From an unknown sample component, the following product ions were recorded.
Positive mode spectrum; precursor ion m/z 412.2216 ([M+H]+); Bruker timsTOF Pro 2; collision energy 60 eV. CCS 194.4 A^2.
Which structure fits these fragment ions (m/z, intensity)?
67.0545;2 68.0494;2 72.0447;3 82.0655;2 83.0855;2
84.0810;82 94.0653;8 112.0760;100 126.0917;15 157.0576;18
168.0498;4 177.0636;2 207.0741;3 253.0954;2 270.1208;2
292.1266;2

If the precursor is [M+H]+, then M = 412.2216 - 1.0073 = 411.2143 Da.
76 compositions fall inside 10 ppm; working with C21H28F3N3O2 (+2.3 ppm; RDBE 8).
Fragments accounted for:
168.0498 C8H6F2N2+, loss of C13H23FNO2
157.0576 C7H7F2N2+, loss of C14H22FNO2
126.0917 C7H12NO+, loss of C14H17F3N2O
112.0760 C6H10NO+, loss of C15H19F3N2O
94.0653 C6H8N+, loss of C15H21F3N2O2
84.0810 C5H10N+, loss of C16H19F3N2O2; tetrahydropyridinium (piperidine type)
Portions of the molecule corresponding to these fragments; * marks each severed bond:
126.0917 *C1CCN(C(C)=O)CC1
84.0810 *C1CCN(*)CC1
Identified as CC(=O)N1CCC(C(=O)Nc2cc(C(F)(F)F)ccc2NC2CCCCC2)CC1 (molecular formula C21H28F3N3O2).
